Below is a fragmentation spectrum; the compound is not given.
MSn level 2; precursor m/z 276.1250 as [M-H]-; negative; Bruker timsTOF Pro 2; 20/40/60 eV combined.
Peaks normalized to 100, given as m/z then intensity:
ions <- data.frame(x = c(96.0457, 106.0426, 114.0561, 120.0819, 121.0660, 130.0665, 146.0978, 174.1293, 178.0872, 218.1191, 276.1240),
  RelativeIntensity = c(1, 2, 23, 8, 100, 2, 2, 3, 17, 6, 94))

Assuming [M-H]-, what neutral mass results? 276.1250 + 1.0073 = 277.1323 Da.
17 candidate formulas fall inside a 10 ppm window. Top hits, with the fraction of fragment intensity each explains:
C15H19NO4 +3.1 ppm, 100%
C9H20N5O3P +6.9 ppm, 99%
C8H16FN7O3 +8.7 ppm, 100%
Parsimony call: C15H19NO4 (+3.1 ppm, RDBE 7) beats C8H16FN7O3, which covers the fragments equally but needs more heteroatom kinds.
The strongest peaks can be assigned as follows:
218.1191 C13H16NO2-, loss of C2H2O2
178.0872 C10H12NO2-, loss of C5H6O2
174.1293 C12H16N-, loss of C3H2O4
121.0660 C8H9O-, loss of C7H9NO3
120.0819 C8H10N-, loss of C7H8O4
114.0561 C5H8NO2-, loss of C10H10O2
Fragment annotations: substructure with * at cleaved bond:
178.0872 *NC(=O)COc1cc(C)ccc1C
121.0660 *Oc1cc(C)ccc1C
114.0561 *NC1CC(C(=O)O)C1
Compound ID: (1s,3s)-3-[2-(2,5-dimethylphenoxy)acetamido]cyclobutane-1-carboxylic acid; molecular formula C15H19NO4; SMILES Cc1ccc(C)c(OCC(=O)NC2CC(C(=O)O)C2)c1
